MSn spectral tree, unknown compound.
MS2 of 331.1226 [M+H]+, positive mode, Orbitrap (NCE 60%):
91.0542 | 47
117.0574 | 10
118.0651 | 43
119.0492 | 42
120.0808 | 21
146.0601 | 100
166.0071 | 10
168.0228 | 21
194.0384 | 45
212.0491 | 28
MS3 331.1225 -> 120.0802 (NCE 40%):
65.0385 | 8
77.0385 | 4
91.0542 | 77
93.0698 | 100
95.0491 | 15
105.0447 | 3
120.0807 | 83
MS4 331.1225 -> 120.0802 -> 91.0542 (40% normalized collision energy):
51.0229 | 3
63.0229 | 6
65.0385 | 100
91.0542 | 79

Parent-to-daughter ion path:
C16H19N4O2S+ -(C8H9N3O2S)-> C8H10N+ -(CH3N)-> C7H7+
1. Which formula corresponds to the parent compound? C16H18N4O2S
2. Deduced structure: n1nc(NC(=O)N2Cc3ccccc3C2)sc1C1CCOCC1
